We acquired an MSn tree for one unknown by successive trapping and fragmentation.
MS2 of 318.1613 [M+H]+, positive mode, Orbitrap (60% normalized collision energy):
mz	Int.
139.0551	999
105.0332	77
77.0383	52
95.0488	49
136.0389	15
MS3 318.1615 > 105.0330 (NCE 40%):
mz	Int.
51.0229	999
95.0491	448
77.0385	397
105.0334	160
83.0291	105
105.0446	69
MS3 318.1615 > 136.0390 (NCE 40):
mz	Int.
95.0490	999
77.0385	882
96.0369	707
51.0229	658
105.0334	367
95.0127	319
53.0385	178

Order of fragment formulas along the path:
C17H21FN3O2+ -(C10H16FN3O)-> C7H5O+
1. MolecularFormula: C17H20FN3O2
2. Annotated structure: COc1ccc(Cn2cc3c(n2)CC(C)(C)CNC3=O)cc1F
